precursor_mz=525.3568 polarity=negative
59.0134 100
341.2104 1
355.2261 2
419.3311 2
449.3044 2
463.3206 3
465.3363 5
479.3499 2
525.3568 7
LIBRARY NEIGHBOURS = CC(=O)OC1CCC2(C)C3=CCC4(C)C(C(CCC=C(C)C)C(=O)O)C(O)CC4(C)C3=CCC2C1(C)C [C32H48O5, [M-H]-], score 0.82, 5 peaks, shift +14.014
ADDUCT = [M-H]-
CANDIDATE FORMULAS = C29H51F5S (+1.7 ppm), C23H48F2N6O5 (-2.6 ppm), C20H51N10O2PS (-2.7 ppm), C33H50O5 (-3.3 ppm), C27H56FO4PS (+3.8 ppm); 49 CHNOPSFCl formulas within 5 ppm
FORMULA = C33H50O5
FRAGMENTS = 465.3363 C31H45O3-; 59.0134 C2H3O2-
DIAGNOSTIC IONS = 59.0134 = acetate or sugar cross-ring ion
RDBE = 9
CLASS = Triterpenoids
NP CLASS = Terpenoids; Triterpenoids
SMILES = C=C(CCC(C(=O)O)C1C(O)CC2(C)C3=CCC4C(C)(CCC(OC(C)=O)C4(C)C)C3=CCC12C)C(C)C
NAME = dehydropachymic acid
MAIN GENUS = Wolfiporia
INSTRUMENT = Orbitrap ID-X
COLLISION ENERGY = NCE 60%
